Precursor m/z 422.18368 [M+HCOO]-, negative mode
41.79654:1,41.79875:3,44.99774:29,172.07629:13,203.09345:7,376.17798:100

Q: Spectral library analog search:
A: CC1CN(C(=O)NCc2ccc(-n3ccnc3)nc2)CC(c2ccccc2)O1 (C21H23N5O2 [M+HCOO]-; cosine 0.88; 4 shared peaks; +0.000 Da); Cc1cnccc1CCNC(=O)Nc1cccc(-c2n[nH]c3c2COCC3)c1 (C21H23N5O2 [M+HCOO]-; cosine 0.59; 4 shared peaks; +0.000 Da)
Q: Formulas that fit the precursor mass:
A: C21H23N5O2 (+0.8 ppm), C17H32Cl2F3N (-2.4 ppm), C18H29F2NO3S (+4.9 ppm); 32 CHNOPSFCl formulas within 5 ppm
Q: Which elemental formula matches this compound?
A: C21H23N5O2
Q: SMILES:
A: Cc1nc2c(cc1C(=O)NC(C)c1ccc3c(c1)CCC(=O)N3)c(C)nn2C
Q: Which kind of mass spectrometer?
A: Orbitrap ID-X
Q: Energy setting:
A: NCE 20%
